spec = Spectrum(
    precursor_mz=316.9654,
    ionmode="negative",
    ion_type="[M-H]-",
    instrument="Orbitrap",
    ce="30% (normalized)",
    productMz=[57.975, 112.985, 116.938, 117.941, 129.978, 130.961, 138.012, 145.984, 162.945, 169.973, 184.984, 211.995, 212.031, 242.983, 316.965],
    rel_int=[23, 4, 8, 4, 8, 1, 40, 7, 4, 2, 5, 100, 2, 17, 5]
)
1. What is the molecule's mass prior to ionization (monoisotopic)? 317.9737
2. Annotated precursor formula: C9H9N4OS4-
3. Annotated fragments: 242.983 C7H7N4S3-, 129.978 C4H4NS2-, 57.975 CNS-
4. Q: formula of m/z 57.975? CNS-
5. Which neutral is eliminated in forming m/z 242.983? C2H2OS
6. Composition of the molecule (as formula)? C9H10N4OS4
7. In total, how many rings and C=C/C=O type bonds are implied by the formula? 7
8. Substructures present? amide, thioether, thiazole
9. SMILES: N(C(=O)CSc1nc(C)cs1)c1nnc(SC)s1
